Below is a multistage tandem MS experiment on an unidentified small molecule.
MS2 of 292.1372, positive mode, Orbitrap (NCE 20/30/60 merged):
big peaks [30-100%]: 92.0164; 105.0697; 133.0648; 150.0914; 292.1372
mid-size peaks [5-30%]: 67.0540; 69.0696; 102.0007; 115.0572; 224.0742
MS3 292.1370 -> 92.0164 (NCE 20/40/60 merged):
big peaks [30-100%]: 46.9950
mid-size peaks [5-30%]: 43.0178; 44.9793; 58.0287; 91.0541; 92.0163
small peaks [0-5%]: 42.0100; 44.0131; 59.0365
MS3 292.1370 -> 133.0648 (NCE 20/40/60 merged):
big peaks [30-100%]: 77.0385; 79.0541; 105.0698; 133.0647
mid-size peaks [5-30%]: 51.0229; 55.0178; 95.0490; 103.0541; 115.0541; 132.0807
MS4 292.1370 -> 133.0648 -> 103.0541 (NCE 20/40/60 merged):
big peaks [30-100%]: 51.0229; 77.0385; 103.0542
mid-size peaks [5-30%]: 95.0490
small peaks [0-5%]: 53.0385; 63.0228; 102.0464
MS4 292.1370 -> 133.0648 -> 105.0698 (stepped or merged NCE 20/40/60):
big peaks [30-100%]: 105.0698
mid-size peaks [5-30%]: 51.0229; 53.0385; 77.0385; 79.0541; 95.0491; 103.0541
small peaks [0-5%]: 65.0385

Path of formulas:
C16H22NO2S+ -(C14H16O)-> C2H6NOS+
C16H22NO2S+ -(C7H13NOS)-> C9H9O+ -(CH2O)-> C8H7+
C16H22NO2S+ -(C7H13NOS)-> C9H9O+ -(CO)-> C8H9+
ADDUCT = [M+H-H2O]+
FORMULA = C16H23NO3S
SMILES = O=C(CSC1CCCC1)NCC1(O)CCCc2occc21
